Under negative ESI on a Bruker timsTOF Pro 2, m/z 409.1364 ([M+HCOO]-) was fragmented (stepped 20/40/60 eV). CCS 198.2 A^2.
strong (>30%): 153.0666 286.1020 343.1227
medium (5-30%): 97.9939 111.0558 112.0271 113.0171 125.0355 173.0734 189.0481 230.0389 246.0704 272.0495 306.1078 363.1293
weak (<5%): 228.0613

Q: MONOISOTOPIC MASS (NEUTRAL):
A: 364.1369
Q: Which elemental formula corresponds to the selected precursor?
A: C18H22FN4O4S-
Q: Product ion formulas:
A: 343.1227 C17H19N4O2S-, 286.1020 C15H16N3OS-, 153.0666 C7H9N2O2-
Q: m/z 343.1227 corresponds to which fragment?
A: C17H19N4O2S-
Q: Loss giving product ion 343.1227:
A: CH3FO2
Q: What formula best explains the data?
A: C17H21FN4O2S
Q: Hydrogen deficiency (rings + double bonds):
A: 9
Q: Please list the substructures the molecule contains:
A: amide; thioether; benzene ring; imidazole
Q: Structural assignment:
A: CNC(=O)CN(CCCF)C(=O)c1cccc(-n2ccnc2SC)c1
